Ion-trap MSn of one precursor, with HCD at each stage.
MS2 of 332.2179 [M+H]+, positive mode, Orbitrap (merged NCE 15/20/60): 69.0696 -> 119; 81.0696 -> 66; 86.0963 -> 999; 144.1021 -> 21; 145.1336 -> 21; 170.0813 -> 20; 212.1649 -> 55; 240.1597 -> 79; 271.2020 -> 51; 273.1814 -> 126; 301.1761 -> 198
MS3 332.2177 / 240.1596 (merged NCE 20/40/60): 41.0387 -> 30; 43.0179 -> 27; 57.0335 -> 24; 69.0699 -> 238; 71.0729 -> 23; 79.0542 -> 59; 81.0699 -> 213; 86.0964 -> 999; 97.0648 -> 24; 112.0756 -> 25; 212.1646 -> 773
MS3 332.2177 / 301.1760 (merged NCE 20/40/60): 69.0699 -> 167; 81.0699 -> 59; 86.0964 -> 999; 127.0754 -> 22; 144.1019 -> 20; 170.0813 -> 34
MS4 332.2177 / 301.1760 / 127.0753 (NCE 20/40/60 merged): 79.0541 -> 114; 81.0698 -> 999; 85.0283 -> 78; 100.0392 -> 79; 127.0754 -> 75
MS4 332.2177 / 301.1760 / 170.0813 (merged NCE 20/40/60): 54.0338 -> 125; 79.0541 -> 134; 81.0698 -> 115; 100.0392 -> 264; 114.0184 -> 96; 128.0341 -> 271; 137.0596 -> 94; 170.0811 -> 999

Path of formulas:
C15H30N3O5+, minus C2H8N2O2 gives C13H22NO3+
C15H30N3O5+, minus CH5N gives C14H25N2O5+, minus C7H14N2O3 gives C7H11O2+
C15H30N3O5+, minus CH5N gives C14H25N2O5+, minus C6H13NO2 gives C8H12NO3+
FORMULA	C15H29N3O5
CLASS	Alcohols and polyols
SMILES	CNC(=O)C(NC(=O)C(CC(C)C)C(O)C(=O)NO)C(C)(C)C
NAME	Marimastat
